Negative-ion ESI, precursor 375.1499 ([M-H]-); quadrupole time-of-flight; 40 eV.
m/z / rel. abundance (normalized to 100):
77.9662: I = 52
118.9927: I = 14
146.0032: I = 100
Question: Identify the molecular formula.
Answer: C18H24N4O3S
Question: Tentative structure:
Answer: c1cccc(CCC2CCCN2C(=O)CCn2cc(S(N)(=O)=O)cn2)c1
